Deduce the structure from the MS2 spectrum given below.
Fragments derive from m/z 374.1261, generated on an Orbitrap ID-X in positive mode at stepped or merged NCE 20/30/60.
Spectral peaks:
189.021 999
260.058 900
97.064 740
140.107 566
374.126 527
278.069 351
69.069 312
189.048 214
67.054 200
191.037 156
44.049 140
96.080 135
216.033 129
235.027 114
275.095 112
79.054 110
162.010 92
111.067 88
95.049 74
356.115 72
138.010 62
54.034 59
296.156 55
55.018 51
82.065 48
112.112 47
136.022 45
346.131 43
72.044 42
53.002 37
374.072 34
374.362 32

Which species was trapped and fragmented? [M+H]+
What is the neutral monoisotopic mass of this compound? 373.1193
Proposed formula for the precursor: C19H21ClN3O3+
Key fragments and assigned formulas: 278.069 C13H13ClN3O2+; 260.058 C13H11ClN3O+; 189.021 C10H6ClN2+; 140.107 C8H14NO+; 97.064 C6H9O+
m/z 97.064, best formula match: C6H9O+
Name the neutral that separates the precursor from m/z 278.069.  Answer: C6H8O
Write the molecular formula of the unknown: C19H20ClN3O3
From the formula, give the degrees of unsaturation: 11
Annotated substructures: amide; benzene ring; morpholine; pyrimidine; aryl chloride
Tentative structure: O=C(c1ccnc(-c2ccc(Cl)cc2)n1)N1CCOC2(CCOCC2)C1
